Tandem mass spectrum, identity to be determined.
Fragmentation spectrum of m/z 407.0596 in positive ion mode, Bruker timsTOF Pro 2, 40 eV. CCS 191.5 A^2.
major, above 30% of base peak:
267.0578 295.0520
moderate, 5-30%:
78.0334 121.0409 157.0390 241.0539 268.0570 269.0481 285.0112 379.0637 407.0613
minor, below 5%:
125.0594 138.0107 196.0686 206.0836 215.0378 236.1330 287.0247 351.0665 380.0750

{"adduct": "[M+H]+", "formula": "C22H12ClFN2O3", "smiles": "C1(c2ccc(Cl)cc2)c2c(oc3ccc(F)cc3c2=O)C(=O)N1c1ccccn1"}
